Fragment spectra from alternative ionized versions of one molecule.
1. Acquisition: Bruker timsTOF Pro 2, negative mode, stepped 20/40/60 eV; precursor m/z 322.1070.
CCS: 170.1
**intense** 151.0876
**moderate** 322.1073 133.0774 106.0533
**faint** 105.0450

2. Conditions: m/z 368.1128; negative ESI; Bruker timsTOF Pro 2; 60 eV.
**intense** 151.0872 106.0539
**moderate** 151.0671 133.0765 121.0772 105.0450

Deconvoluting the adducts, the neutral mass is 323.1143 from 322.1070 as [M-H]-; 323.1146 from 368.1128 as [M+HCOO]-.
1. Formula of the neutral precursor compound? C14H18ClN5O2
2. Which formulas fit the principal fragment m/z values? from the [M+HCOO]- precursor, 151.0872 C8H11N2O-; 133.0765 C8H9N2-; 121.0772 C7H9N2-; 106.0539 C6H6N2-; 105.0450 C6H5N2-
3. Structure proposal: Cn1cc(Cl)c(CNC(=O)C2CCCOC2c2cn[nH]c2)n1
4. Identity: (2R,3R)-N-[(4-chloro-1-methyl-1H-pyrazol-3-yl)methyl]-2-(1H-pyrazol-4-yl)oxane-3-carboxamide
